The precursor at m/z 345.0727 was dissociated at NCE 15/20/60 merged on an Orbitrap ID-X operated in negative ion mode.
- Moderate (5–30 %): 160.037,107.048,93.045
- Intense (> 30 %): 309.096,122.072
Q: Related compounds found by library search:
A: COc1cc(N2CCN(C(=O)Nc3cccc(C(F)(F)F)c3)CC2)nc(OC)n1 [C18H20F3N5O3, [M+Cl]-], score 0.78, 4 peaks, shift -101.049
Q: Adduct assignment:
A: [M+Cl]-
Q: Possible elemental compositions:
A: C12H10N10O (-2.0 ppm), C14H13F3N4O (-2.7 ppm), C9H19N4O6P (-3.0 ppm); 24 CHNOPSFCl formulas within 5 ppm
Q: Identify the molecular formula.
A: C14H13F3N4O
Q: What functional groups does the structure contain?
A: urea; benzene ring; imidazole; trifluoromethyl
Q: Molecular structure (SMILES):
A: O=C(Nc1ccccc1C(F)(F)F)N1CCc2nc[nH]c2C1
Q: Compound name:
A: N-[2-(TRIFLUOROMETHYL)PHENYL]-1H,4H,5H,6H,7H-IMIDAZO[4,5-C]PYRIDINE-5-CARBOXAMIDE
